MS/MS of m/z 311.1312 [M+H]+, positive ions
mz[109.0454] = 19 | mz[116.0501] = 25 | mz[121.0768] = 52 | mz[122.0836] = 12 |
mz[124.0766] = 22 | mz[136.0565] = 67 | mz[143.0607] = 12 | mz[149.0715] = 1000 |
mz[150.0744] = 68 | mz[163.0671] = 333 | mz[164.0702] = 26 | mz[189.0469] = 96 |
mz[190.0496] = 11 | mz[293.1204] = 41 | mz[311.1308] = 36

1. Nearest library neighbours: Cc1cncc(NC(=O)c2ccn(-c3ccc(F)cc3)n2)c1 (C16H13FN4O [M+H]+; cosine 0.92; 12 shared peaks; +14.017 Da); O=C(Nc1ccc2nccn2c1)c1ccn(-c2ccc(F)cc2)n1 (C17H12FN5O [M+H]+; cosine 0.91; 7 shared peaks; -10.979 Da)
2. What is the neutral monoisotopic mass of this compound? 310.1230
3. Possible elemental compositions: C6H18ClF3N8O (-1.6 ppm), C17H15FN4O (+3.0 ppm), C9H16F6N4O (+3.5 ppm), C9H19F5N4S (-3.7 ppm), C17H23FS2 (+4.5 ppm); 38 CHNOPSFCl formulas within 10 ppm
4. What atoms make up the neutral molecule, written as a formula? C17H15FN4O
5. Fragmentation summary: 189.0469 C10H6FN2O+; 163.0671 C9H8FN2+; 149.0715 C8H9N2O+
6. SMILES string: c1cn(-c2cccc(F)c2)nc1C(=O)Nc1ccc(C)nc1C
7. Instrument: Bruker timsTOF Pro 2
8. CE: 40 eV
9. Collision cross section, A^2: 177.9
